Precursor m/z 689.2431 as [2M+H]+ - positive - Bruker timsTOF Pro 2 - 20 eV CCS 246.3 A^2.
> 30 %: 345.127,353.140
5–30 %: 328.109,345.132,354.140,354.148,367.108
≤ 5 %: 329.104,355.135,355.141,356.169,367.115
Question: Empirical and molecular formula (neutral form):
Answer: C18H20N2O3S
Question: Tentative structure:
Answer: Cc1ccccc1C1CN(C(=O)c2cc(C(N)=O)cs2)C(C)CO1
